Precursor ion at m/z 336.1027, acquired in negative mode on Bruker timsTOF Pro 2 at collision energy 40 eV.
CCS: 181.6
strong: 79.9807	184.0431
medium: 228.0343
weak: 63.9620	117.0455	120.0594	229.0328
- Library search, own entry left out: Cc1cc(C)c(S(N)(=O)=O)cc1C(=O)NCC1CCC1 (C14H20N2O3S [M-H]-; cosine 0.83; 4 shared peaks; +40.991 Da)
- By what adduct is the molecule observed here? [M-H]-
- Deduce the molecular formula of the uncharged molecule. C15H19N3O4S
- Exercise: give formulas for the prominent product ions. 228.0343 C9H10NO4S-; 184.0431 C8H10NO2S-; 79.9807 H2NO2S-
- RDB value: 8
- Which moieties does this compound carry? carboxylic acid, sulfonamide, benzene ring, pyrazole
- SMILES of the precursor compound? CCc1cc(CNS(=O)(=O)c2cc(C(=O)O)cc(C)c2C)[nH]n1
